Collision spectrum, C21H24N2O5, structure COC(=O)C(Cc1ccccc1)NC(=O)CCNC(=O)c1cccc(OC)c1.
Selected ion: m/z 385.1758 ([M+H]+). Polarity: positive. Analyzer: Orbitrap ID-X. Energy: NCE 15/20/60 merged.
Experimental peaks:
    95.0487|3 "C6H7O+"
    107.0487|3 "C7H7O+"
    120.0804|13 "C8H10N+"
    121.0644|8 "C8H9O+"
    125.0592|11
    135.0436|100 "C8H7O2+"
    180.1017|21 "C10H14NO2+"
    206.0809|100 "C11H12NO3+"
    353.1493|3 "C20H21N2O4+"
    385.1756|6 "C21H25N2O5+"
